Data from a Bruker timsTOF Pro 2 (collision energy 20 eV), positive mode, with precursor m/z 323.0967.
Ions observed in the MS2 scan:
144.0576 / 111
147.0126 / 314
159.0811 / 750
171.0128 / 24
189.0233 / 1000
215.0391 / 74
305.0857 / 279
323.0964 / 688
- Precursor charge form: [M+H]+
- Monoisotopic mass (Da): 322.0884
- Identify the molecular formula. C16H16ClFN2O2
- Substructures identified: alcohol, methoxy, aniline nitrogen, benzene ring, pyridine, pyrrolidine, aryl fluoride
- Candidate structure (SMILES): COc1cccc(C2CC(O)CN2c2ncc(Cl)cc2F)c1
- Substance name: 1-(5-chloro-3-fluoropyridin-2-yl)-5-(3-methoxyphenyl)pyrrolidin-3-ol
